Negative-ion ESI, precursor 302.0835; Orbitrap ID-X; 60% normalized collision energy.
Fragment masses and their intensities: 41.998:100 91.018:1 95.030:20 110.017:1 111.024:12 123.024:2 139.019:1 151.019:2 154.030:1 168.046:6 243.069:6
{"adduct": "[M-H]-", "neutral_mass": "303.0907", "formula": "C16H14FNO4", "diagnostic_ions": "41.998 = cyanate", "groups": "carboxylic acid; amide; methoxy; benzene ring; aryl fluoride", "smiles": "COc1ccc(F)cc1C(=O)NCc1ccc(C(=O)O)cc1"}
